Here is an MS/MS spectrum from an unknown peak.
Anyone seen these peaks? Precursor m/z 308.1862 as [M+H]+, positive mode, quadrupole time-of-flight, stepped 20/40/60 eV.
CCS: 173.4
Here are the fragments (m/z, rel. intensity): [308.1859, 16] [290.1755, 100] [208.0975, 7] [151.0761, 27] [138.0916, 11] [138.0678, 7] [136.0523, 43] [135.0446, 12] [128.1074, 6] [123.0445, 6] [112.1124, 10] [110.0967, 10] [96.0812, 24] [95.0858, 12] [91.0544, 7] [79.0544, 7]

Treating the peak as [M+H]+ leaves a neutral of 308.1862 - 1.0073 = 307.1789 Da.
Formula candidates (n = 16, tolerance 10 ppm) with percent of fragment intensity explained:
C10H25N7O2S -0.4 ppm, 67%
C17H25NO4 +1.8 ppm, 100%
C15H27F2NOS +2.5 ppm, 65%
C11H26N5O3P +5.2 ppm, 80%
Selected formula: C17H25NO4 (error +1.8 ppm, RDBE 6).
Consistent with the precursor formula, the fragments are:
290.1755 C17H24NO3+, loss of water (H2O)
151.0761 C9H11O2+, loss of C8H15NO2
138.0916 C8H12NO+, loss of C9H14O3
136.0523 C8H8O2+, loss of C9H18NO2
135.0446 C8H7O2+, loss of C9H19NO2
96.0812 C6H10N+, loss of C11H16O4
95.0858 C7H11+, loss of C10H15NO4
The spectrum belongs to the C17H25NO4 compound COc1cc(C)ccc1OCC(=O)N1CCCC(C)(O)CC1.
